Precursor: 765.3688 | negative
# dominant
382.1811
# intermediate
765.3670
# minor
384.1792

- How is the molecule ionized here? [2M-H]-
- Which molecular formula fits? C18H29N3O4S
- Instrument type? Bruker timsTOF Pro 2
- Collision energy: 20 eV
- Collision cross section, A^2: 272.7
